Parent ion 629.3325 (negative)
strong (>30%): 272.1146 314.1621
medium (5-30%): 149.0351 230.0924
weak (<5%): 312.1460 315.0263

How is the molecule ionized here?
[2M-H]-
Which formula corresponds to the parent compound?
C16H21N5O2
Double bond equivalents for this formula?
9
Structure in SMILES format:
CC(C)n1cnnc1C1CCN(C(=O)c2cncc(O)c2)CC1
Which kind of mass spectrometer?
Bruker timsTOF Pro 2
Which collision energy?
60 eV
Collision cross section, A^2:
260.6
